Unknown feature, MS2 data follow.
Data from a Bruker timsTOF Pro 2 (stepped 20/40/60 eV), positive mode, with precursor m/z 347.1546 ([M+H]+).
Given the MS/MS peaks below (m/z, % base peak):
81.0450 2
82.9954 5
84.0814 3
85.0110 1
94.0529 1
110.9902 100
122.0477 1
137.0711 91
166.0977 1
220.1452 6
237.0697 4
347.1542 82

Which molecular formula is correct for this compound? C17H22N4O2S
Give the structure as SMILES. c1sccc1C(=O)NC1CCN(C(=O)c2cc(CC)nn2C)CC1
